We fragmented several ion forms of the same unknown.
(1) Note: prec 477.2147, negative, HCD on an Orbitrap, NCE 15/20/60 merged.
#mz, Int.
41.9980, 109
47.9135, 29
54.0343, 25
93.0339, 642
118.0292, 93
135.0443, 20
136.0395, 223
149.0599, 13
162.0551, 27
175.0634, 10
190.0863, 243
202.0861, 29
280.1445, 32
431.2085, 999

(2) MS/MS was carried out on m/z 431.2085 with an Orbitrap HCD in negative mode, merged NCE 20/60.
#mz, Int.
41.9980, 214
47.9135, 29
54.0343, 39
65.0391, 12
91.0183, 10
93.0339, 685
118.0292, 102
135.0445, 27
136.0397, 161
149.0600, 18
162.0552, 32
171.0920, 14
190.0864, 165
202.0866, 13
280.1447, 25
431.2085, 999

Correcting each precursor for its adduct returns 432.2165 from 477.2147 as [M+HCOO]-, 432.2158 from 431.2085 as [M-H]-.
FORMULA: C25H28N4O3
FRAGMENTS: from the [M+HCOO]- precursor, 431.2085 C25H27N4O3-, 280.1445 C17H18N3O-, 118.0292 C7H4NO-, 41.9980 CNO-
SMILES: COc1ccccc1C(=O)NC1CCN(C(=O)c2cc(-c3ccc(C)cc3C)n[nH]2)CC1
